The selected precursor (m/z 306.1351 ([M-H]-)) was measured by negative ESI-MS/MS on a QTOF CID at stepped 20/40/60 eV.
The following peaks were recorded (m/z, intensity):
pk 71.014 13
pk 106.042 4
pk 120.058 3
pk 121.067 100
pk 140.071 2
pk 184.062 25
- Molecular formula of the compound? C16H21NO5
- Molecular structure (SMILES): Cc1cc(C)cc(OCCC(=O)N2CCOCC2C(=O)O)c1
- Compound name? 4-[3-(3,5-dimethylphenoxy)propanoyl]morpholine-3-carboxylic acid
